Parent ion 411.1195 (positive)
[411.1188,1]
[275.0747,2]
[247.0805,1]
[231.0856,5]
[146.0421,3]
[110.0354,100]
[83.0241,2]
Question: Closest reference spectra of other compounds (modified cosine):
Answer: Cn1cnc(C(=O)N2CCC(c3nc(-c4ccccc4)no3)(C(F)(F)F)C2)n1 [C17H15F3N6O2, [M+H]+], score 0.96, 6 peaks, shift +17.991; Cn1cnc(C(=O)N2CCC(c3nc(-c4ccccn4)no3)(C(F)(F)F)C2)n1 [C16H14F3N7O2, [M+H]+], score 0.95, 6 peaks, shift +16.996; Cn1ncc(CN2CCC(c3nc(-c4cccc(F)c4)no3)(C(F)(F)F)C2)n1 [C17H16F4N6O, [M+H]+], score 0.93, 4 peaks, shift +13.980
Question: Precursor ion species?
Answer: [M+H]+
Question: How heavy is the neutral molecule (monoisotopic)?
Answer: 410.1114
Question: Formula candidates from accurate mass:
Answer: C17H14F4N6O2 (+1.9 ppm), C19H15FN6O4 (-4.0 ppm), C13H21Cl2FN8O2 (-6.4 ppm), C23H12F2N6 (+7.5 ppm), C13H25ClF2N2O6S (+7.9 ppm); 220 CHNOPSFCl formulas within 10 ppm
Question: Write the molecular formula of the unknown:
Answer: C17H14F4N6O2
Question: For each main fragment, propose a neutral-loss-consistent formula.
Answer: 231.0856 C9H10F3N4+, 110.0354 C4H4N3O+
Question: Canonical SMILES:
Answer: Cn1cnc(C(=O)N2CCC(c3nc(-c4cccc(F)c4)no3)(C(F)(F)F)C2)n1
Question: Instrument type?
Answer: Bruker timsTOF Pro 2
Question: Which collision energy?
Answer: 40 eV
Question: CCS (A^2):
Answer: 189.3
